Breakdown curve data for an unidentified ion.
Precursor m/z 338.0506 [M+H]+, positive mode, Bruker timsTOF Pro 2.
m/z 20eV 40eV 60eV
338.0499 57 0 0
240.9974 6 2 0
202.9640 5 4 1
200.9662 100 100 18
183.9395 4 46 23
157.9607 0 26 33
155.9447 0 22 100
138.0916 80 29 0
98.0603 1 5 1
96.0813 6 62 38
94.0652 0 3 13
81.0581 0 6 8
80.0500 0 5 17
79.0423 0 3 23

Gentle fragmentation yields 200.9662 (C6H6BrN2O+) as the main ion, while stronger fragmentation makes 155.9447 (C5H3BrN+) the main ion.
Give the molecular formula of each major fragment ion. 200.9662 C6H6BrN2O+, 183.9395 C6H3BrNO+, 157.9607 C5H5BrN+, 155.9447 C5H3BrN+, 138.0916 C8H12NO+, 96.0813 C6H10N+, 94.0652 C6H8N+, 80.0500 C5H6N+. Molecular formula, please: C14H16BrN3O2. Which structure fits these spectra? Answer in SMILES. Cc1noc(C)c1C(C)(C)NC(=O)c1cncc(Br)c1. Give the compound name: 5-bromo-N-[2-(3,5-dimethyl-1,2-oxazol-4-yl)propan-2-yl]pyridine-3-carboxamide.
